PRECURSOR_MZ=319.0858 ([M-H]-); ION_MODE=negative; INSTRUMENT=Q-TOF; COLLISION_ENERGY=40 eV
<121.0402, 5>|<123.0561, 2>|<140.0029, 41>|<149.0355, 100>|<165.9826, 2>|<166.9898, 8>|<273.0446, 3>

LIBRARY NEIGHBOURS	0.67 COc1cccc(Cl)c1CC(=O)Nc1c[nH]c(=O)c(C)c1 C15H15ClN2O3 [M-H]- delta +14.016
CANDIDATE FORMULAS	C16H17ClN2O3 (+1.0 ppm), C12H21ClF3O2P (+3.4 ppm), C8H22FN4O2PS2 (+7.8 ppm), C14H16ClF3N2O (+8.6 ppm); 76 CHNOPSFCl formulas within 10 ppm
FORMULA	C16H17ClN2O3
FRAGMENTS	166.9898 C8H4ClO2-; 149.0355 C7H5N2O2-; 140.0029 C7H5ClO-; 121.0402 C6H5N2O-
GROUPS	amide; benzene ring; pyridine; aryl chloride
SMILES	CCOc1c(Cl)cccc1CC(=O)Nc1c[nH]c(=O)c(C)c1
